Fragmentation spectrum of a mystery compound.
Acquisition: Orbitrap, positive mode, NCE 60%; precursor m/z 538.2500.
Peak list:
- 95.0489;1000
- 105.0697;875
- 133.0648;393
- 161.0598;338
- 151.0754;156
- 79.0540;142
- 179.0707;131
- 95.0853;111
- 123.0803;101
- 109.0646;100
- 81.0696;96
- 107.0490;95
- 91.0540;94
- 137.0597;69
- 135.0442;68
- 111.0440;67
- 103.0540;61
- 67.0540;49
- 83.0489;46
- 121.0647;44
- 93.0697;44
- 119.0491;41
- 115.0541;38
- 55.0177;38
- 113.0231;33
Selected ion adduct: [M+NH4]+. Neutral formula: C23H36O13. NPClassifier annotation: Terpenoids > Monoterpenoids. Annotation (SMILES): CC(=O)OCC1(O)C(O)CC2C(COC3OC(CO)C(O)C(O)C3O)=COC(OC(=O)CC(C)C)C21. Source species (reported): Viburnum suspensum.
